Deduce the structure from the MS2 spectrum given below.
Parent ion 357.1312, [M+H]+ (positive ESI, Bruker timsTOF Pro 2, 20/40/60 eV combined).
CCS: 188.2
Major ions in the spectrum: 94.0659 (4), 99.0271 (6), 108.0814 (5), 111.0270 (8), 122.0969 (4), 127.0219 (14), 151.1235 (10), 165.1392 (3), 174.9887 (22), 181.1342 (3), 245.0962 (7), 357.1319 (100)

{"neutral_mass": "356.1228", "precursor_ion": "C16H25N2O3S2+", "formula": "C16H24N2O3S2", "groups": "secondary amine, sulfonamide, piperidine, pyrrolidine, thiophene", "smiles": "Cc1cc(C)c(S(=O)(=O)N2CC3(CCNCC3)C3COCC32)s1"}
